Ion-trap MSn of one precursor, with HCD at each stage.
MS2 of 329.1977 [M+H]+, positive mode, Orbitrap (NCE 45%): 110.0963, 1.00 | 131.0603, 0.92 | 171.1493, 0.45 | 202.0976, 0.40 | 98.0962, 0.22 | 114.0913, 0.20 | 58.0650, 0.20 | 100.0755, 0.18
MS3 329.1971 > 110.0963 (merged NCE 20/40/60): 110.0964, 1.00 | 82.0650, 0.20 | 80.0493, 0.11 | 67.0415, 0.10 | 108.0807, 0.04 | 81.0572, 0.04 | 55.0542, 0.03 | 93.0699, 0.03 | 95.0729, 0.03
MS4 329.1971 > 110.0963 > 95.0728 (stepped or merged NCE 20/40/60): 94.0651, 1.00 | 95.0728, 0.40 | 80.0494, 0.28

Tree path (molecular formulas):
C18H25N4O2+ -(C11H13N3O2)-> C7H12N+ -(CH3)-> C6H9N+
FORMULA: C18H24N4O2
SMILES: CCN1CCC2OCCN(C(=O)Cc3ccc4cn[nH]c4c3)C2C1
